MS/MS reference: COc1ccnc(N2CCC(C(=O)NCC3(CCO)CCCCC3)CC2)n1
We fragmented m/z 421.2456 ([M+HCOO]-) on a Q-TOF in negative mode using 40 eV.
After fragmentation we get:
Mass:
92.0242 110.0346 124.0513 154.1238 192.1139 232.1698 235.1206 250.1822 357.2293 373.2238 373.2322 375.2395
Abundance:
3 3 59 3 36 22 8 15 53 11 3 100
label:
[C4H2N3-] [C4H4N3O-] [C5H6N3O-] [C9H16NO-] [C10H14N3O-] [C15H22NO-] [C11H15N4O2-] [C15H24NO2-] [C20H29N4O2-] - - [C20H31N4O3-]
